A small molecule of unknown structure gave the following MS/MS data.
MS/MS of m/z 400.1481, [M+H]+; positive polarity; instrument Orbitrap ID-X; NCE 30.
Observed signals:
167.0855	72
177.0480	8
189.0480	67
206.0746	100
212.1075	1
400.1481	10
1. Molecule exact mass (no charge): 399.1405
2. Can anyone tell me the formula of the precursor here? C24H22N3OS+
3. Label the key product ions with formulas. 206.0746 C10H12N3S+, 189.0480 C10H9N2S+, 177.0480 C9H9N2S+, 167.0855 C13H11+
4. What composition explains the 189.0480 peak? C10H9N2S+
5. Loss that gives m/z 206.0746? C14H10O
6. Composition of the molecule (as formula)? C24H21N3OS
7. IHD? 16
8. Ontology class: Benzenoids > Benzene and substituted derivatives > Diphenylmethanes
9. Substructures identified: amide; benzene ring; pyridine; thiazole
10. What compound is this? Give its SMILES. O=C(NCCc1csc(-c2ccccn2)n1)C(c1ccccc1)c1ccccc1
